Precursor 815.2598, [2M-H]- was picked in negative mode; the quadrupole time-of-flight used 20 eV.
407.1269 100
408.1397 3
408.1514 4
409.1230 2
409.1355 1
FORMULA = C17H23F3N2O4S
